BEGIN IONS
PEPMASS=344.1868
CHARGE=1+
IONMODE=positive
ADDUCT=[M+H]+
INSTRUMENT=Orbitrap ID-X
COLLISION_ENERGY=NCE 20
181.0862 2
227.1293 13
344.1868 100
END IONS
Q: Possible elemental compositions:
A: C21H21N5 (-0.5 ppm), C12H27ClFN5O3 (+2.6 ppm), C10H24ClF2N9 (-4.7 ppm); 19 CHNOPSFCl formulas within 5 ppm
Q: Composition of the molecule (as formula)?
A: C21H21N5
Q: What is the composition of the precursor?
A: C21H22N5+
Q: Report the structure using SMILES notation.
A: Cc1ccc(Nc2c(-c3ccc(N(C)C)cc3)nc3ncccn23)cc1
